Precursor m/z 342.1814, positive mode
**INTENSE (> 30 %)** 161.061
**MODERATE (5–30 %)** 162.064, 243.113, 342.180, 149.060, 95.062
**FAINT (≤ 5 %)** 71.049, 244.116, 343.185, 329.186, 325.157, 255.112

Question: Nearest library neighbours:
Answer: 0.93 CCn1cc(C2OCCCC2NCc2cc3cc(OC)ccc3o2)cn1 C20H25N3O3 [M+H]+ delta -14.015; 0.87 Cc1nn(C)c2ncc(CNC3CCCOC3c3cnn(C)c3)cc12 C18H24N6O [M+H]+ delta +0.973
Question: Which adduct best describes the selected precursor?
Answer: [M+H]+
Question: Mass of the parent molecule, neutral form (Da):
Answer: 341.1739
Question: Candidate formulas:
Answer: C11H25ClFN7O2 (-0.3 ppm), C19H23N3O3 (+0.5 ppm), C9H21F2N9O3 (+1.7 ppm), C17H28NO4P (-4.3 ppm), C19H26ClF2N (+5.7 ppm); 42 CHNOPSFCl formulas within 10 ppm
Question: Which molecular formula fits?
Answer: C19H23N3O3
Question: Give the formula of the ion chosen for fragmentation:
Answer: C19H24N3O3+
Question: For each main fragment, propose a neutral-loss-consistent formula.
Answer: 161.061 C10H9O2+, 149.060 C9H9O2+, 95.062 C5H7N2+
Question: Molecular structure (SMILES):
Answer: COc1ccc2oc(CNC3CCCOC3c3cnn(C)c3)cc2c1
Question: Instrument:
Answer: Bruker timsTOF Pro 2
Question: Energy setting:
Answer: 20 eV
Question: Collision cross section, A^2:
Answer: 187.3
